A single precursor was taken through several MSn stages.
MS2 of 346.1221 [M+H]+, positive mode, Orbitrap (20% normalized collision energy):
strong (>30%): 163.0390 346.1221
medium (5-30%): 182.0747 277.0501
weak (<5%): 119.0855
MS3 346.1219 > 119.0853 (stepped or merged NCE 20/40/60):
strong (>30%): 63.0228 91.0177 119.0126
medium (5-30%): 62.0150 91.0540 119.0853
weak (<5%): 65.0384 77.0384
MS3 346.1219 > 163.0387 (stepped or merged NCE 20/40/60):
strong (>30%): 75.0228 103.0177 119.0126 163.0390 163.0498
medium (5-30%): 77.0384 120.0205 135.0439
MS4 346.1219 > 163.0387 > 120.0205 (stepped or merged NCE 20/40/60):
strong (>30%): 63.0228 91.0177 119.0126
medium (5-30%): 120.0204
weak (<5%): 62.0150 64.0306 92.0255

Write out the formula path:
C17H20N3O3S+ -(C8H13N3S)-> C9H7O3+ -(C2H3O)-> C7H4O2+
- Determine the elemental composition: C17H19N3O3S
- Connectivity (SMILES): COC(=O)c1ccc(C(=O)N2CCC(c3nnc(C)s3)CC2)cc1
